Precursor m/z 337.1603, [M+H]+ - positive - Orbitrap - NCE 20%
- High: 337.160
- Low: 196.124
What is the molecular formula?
C15H21FN6S
Annotated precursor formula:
C15H22FN6S+
Any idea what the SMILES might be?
Cc1nnc(N2CCN(c3ncnc(C(C)(C)C)c3F)CC2)s1
